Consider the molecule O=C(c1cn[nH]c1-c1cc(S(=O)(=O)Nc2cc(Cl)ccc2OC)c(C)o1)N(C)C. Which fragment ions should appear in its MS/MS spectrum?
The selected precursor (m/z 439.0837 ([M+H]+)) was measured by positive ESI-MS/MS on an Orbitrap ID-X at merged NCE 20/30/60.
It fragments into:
439.0866 (12), 394.0276 (5), 300.0662 (10), 234.0879 (8), 218.0929 (7), 164.0819 (5), 157.0288 (100), 142.0053 (67)
